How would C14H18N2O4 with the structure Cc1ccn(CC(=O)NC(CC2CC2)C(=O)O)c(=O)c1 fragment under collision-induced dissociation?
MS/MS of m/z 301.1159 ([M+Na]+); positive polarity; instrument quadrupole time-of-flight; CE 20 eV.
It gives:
71.063 2
72.067 7
84.081 4 C5H10N+
85.087 6
98.096 31 C6H12N+
172.030 15
172.037 57 C8H7NNaO2+
190.049 38 C10H8NO3+
301.119 100
Collision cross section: 167.3
